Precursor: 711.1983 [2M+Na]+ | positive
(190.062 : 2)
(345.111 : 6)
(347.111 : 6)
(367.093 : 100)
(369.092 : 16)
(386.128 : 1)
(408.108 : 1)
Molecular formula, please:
C17H17ClN4O2
Any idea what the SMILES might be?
c1cc(Cl)ccc1CN(C)C(=O)CCn1nc2ccccn2c1=O
Which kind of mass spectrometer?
Bruker timsTOF Pro 2
Collision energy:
40 eV
Collision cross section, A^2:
246.6
